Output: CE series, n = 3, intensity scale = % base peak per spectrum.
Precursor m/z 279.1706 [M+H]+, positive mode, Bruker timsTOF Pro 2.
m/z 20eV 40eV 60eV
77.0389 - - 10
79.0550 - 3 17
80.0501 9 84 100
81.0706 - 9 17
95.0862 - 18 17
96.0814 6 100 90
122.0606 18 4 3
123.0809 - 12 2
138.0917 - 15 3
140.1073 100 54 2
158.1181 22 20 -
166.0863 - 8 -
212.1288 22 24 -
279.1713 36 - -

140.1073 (C8H14NO+) rules the low-energy spectrum, and 80.0501 (C5H6N+) rules the high-energy one.
Based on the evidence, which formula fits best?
C15H22N2O3
Output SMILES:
O=C(O)CCC1CCCN(C(=O)CCn2cccc2)C1
